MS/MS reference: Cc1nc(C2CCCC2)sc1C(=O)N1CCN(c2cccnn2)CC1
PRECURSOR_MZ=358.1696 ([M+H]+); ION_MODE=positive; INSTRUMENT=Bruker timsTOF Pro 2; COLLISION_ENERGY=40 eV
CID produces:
over 30%: 166.069 194.064
5 to 30%: 196.059
up to 5%: 98.006 168.066
